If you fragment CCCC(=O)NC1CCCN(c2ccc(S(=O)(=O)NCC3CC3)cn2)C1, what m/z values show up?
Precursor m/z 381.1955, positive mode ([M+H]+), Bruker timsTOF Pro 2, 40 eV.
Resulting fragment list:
strong (>30%): 294.128 [C14H20N3O2S+] 240.081 175.087 159.093 [C10H11N2+]
medium (5-30%): 169.134 [C9H17N2O+] 246.161 [C14H20N3O+]
CCS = 197.5
